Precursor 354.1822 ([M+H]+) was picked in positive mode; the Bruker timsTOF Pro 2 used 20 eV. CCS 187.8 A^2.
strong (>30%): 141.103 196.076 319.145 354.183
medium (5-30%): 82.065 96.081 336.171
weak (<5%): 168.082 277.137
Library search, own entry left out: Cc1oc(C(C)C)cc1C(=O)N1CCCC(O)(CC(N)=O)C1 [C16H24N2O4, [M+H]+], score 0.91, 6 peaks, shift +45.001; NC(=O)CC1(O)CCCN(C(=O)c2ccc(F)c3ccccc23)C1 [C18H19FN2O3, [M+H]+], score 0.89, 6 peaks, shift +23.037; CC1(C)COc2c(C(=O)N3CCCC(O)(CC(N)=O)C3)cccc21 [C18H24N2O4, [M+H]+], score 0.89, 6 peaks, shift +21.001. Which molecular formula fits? C20H23N3O3. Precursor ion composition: C20H24N3O3+. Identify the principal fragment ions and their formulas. 319.145 C20H19N2O2+; 196.076 C13H10NO+; 141.103 C7H13N2O+. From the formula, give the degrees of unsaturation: 11. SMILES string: C1CCN(C(=O)c2cccc(Nc3ccccc3)c2)CC1(O)CC(N)=O.
